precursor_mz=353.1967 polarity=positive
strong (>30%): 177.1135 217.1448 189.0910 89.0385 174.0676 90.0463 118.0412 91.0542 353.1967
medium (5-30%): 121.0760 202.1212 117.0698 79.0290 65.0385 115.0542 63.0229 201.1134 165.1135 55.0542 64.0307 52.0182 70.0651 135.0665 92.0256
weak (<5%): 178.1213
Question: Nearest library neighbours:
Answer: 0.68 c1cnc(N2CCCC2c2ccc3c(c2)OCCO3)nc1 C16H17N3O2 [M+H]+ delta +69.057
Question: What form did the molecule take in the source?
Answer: [M+H]+
Question: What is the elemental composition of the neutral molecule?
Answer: C20H24N4O2
Question: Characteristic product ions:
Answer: 91.0542 = benzyl/tropylium
Question: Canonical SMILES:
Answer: c1(N2CCCC2c2ccc3c(c2)OCCO3)cc(N2CCCC2)ncn1
Question: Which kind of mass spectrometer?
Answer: Orbitrap ID-X, MSn scans merged into one pseudo-MS2
Question: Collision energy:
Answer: stepped or merged NCE 20/40/45/60
